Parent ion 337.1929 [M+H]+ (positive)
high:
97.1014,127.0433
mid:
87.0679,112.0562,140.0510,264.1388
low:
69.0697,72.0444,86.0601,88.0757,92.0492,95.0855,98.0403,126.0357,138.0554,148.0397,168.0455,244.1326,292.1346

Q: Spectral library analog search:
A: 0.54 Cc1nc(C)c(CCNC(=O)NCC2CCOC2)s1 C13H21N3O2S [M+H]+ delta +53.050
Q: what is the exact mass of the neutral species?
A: 336.1849
Q: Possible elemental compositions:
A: C15H26F2N2O4 (-1.3 ppm), C18H25FN2O3 (+2.1 ppm), C18H28ClF3 (+7.3 ppm), C13H28N4O4S (+7.4 ppm), C16H33O3PS (-9.5 ppm); 33 CHNOPSFCl formulas within 10 ppm
Q: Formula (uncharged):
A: C18H25FN2O3
Q: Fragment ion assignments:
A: 244.1326 C15H18NO2+; 148.0397 C8H6NO2+; 140.0510 C7H7FNO+; 127.0433 C6H6FNO+; 126.0357 C6H5FNO+; 112.0562 C6H7FN+; 97.1014 C7H13+; 87.0679 C4H9NO+
Q: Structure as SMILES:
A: CC1CCCC(C(=O)Nc2ccc(OCC(=O)N(C)C)cc2F)C1
Q: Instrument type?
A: Bruker timsTOF Pro 2
Q: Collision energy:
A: 40 eV
Q: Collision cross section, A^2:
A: 192.5
